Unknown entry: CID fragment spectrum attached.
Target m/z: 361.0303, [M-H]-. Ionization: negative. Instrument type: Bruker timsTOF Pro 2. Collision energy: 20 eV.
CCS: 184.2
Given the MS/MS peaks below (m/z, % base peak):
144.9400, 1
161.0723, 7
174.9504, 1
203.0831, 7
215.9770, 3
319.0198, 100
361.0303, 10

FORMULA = C15H15BrN4O2
SMILES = CC(=O)N1c2ccccc2CC1C(=O)NCc1[nH]ncc1Br
